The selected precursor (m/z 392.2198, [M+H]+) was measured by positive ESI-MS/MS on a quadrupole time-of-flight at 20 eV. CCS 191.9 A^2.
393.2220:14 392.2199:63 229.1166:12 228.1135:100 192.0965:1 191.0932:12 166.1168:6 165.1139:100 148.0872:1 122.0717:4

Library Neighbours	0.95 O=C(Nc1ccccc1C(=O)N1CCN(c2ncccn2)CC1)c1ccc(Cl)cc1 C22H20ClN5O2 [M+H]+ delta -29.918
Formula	C21H25N7O
Smiles	CCc1c(NC(=O)N2CCN(c3cccnn3)CC2)cnn1-c1cccc(C)c1
